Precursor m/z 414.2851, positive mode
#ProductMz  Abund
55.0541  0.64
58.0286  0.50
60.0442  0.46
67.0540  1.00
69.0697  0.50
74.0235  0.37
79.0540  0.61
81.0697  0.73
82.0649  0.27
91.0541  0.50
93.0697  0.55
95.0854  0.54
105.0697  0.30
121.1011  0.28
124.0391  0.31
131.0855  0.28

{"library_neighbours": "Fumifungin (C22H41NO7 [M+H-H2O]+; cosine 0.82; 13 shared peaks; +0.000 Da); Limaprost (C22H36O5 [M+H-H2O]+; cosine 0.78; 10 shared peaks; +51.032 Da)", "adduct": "[M+H-H2O]+", "neutral_mass": "431.2883", "candidate_formulas": "C22H41NO7 (+0.2 ppm), C19H41F3N3O2P (-1.1 ppm), C23H37N5O3 (-2.9 ppm), C15H38FN7O6 (+3.8 ppm); 16 CHNOPSFCl formulas within 5 ppm", "formula": "C22H41NO7", "fragments": "81.0697 C6H9+, 67.0540 C5H7+, 55.0541 C4H7+", "rdbe": "3", "class": "Lipids and lipid-like molecules > Sphingolipids > Ceramides", "np_class": "Fatty acids > Sphingolipids > Sphingoid bases", "name": "Sphingofungin D", "smiles": "CCCCCCC(O)CCCCCCC=CC(O)C(O)C(O)C(NC(C)=O)C(=O)O", "reported_from": "Aspergillus fumigatus", "instrument": "Orbitrap ID-X", "collision_energy": "NCE 60%"}
